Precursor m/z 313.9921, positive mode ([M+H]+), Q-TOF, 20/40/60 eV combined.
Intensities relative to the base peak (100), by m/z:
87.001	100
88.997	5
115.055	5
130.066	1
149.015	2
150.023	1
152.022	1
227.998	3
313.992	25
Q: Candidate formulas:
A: C12H9Cl2N3OS (+1.6 ppm), C6H3F4N7S2 (+6.6 ppm), C7H15Cl2FNO3PS (-7.4 ppm); 66 CHNOPSFCl formulas within 10 ppm
Q: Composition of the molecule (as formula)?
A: C12H9Cl2N3OS
Q: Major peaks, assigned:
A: 227.998 C10H8Cl2NO+; 115.055 C9H7+; 87.001 C2H3N2S+
Q: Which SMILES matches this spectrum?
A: n1ncc(C(=O)NC2(c3ccc(Cl)c(Cl)c3)CC2)s1
Q: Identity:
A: N-[1-(3,4-dichlorophenyl)cyclopropyl]-1,2,3-thiadiazole-5-carboxamide
